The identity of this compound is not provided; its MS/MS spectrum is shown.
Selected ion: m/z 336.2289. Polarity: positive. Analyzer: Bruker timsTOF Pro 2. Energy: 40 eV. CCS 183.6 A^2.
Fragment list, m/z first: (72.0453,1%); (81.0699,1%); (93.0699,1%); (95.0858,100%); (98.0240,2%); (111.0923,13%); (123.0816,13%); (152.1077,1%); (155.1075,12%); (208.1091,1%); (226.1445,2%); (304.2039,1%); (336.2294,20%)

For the [M+H]+ case the neutral comes to 336.2289 - 1.0073 = 335.2216 Da.
Mass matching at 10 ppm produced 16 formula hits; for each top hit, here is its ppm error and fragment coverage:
C11H29N9OS +0.1 ppm, 100%
C15H30FN3O4 -1.2 ppm, 98%
C18H29N3O3 +2.2 ppm, 100%
C12H30N7O2P +5.3 ppm, 99%
C11H26FN9O2 +6.8 ppm, 98%
Coverage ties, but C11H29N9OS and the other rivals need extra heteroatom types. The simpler C18H29N3O3 is right (+2.2 ppm; RDBE 6).
The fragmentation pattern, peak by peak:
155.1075 C9H15O2+, loss of C9H15N3O
123.0816 C8H11O+, loss of C10H19N3O2
111.0923 C6H11N2+, loss of C12H19NO3
95.0858 C7H11+, loss of C11H19N3O3
The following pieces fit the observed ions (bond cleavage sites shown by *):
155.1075 *C1CCCCCC1C(=O)OC
123.0816 *C(=O)C1CCCCCC1*
111.0923 *n1ccnc1C(C)C
95.0858 *C1CCCCCC1*
Structure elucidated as COC(=O)C1CCCCCC1NC(=O)CCn1ccnc1C(C)C; its formula is C18H29N3O3.
